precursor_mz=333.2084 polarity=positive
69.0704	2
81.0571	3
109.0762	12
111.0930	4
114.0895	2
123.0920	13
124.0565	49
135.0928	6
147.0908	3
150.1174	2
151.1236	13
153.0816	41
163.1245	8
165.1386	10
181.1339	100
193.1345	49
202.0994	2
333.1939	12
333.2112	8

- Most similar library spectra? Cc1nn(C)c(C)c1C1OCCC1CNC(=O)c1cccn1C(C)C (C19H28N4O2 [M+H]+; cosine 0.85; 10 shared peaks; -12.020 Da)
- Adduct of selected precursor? [M+H]+
- What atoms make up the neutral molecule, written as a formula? C18H25FN4O
- Major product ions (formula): 193.1345 C11H17N2O+, 181.1339 C10H17N2O+, 124.0565 C7H7FN+
- Give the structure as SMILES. Cc1nn(C)c(C)c1C1OCCC1CNC(C)c1ccc(F)cn1
- MS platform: Bruker timsTOF Pro 2
- Which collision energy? 20/40/60 eV combined
- Collision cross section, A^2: 260.9
